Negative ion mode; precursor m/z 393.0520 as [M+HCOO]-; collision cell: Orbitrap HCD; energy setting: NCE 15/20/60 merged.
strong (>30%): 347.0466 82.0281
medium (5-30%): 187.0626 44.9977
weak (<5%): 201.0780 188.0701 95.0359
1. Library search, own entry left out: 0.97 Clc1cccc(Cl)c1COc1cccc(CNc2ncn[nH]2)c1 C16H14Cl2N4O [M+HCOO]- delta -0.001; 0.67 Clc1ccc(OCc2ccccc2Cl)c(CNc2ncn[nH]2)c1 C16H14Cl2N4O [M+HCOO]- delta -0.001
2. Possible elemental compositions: C11H19ClFO7P (-0.9 ppm), C16H14Cl2N4O (-1.9 ppm), C11H16ClF3N2O3S (+4.5 ppm); 66 CHNOPSFCl formulas within 5 ppm
3. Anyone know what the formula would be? C16H14Cl2N4O
4. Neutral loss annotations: CH2O2 (formic acid from the adduct) to 347.0466
5. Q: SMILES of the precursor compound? Clc1ccc(COc2cccc(CNc3ncn[nH]3)c2)c(Cl)c1
